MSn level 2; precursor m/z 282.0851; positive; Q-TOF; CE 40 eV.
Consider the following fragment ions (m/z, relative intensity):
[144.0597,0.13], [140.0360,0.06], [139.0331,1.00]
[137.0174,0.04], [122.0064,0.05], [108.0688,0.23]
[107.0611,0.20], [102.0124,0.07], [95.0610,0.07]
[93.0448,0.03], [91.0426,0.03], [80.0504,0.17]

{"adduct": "[M+H]+", "formula": "C11H15N5S2", "smiles": "CCCNc1nnc(SCc2cccc(N)n2)s1"}
